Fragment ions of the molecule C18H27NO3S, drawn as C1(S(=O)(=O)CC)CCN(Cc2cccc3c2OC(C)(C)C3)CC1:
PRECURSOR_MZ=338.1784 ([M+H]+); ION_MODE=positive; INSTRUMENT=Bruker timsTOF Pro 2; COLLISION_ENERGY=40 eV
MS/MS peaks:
91.055 | 70 <C7H7+> / 105.071 | 21 <C8H9+> / 119.050 | 339 <C8H7O+> / 133.102 | 21 <C10H13+> / 161.097 | 1000 <C11H13O+>
CCS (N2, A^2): 177.9
